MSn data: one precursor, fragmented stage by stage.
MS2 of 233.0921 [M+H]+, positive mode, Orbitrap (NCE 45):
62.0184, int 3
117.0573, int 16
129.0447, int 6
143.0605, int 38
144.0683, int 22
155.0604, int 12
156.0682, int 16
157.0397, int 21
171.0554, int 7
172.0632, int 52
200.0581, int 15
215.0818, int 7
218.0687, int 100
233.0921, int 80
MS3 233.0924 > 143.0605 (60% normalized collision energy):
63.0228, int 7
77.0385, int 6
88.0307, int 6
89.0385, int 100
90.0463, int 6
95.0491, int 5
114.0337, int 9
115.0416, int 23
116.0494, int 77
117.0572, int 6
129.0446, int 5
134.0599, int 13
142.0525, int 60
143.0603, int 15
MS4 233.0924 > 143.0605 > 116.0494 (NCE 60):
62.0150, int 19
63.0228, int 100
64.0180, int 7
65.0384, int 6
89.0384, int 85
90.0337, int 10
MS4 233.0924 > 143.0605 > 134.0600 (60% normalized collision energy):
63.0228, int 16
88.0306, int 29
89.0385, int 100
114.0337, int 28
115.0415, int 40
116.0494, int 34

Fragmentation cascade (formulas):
C12H13N2O3+ -(C3H6O3)-> C9H7N2+ -(CHN)-> C8H6N+
Formula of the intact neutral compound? C12H12N2O3. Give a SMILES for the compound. COc1ccc(C)cc1-n1ccc(C(=O)O)n1.
